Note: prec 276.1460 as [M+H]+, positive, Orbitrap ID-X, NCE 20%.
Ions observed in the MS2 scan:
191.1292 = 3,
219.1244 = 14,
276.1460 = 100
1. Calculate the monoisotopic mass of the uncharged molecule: 275.1382
2. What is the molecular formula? C13H17N5O2
3. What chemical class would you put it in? Imidazopyrimidines / Purines and purine derivatives
4. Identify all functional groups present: imidazole, pyrimidine
5. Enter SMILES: CCn1c(C)c(C)n2c3c(=O)n(C)c(=O)n(C)c3nc12
